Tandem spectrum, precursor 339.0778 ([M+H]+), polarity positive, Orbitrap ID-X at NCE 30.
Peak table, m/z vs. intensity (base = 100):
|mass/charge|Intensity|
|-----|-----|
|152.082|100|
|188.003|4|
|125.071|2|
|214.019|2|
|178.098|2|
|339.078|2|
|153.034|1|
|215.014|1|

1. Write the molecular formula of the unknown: C15H16Cl2N4O
2. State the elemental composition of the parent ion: C15H17Cl2N4O+
3. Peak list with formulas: 188.003 C8H8Cl2N+; 152.082 C7H10N3O+
4. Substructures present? aniline nitrogen, benzene ring, piperazine, aryl chloride
5. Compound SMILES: Cn1ccnc(N2CCN(c3cccc(Cl)c3Cl)CC2)c1=O
